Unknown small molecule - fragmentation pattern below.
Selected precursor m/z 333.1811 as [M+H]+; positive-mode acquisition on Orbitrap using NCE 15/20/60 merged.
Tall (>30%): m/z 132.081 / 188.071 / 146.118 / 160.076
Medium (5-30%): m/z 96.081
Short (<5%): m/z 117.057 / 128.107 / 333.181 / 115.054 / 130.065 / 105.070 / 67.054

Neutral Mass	332.1736
Precursor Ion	C18H25N2O4+
Fragments	188.071 C11H10NO2+, 146.118 C7H16NO2+, 132.081 C9H10N+
Formula	C18H24N2O4
Rdbe	8
Groups	amide, lactam, alcohol, methoxy, benzene ring, piperidine
Smiles	COCC1(O)CCN(C(=O)CN2C(=O)CCc3ccccc32)CC1
Name	1-{2-[4-hydroxy-4-(methoxymethyl)piperidin-1-yl]-2-oxoethyl}-1,2,3,4-tetrahydroquinolin-2-one
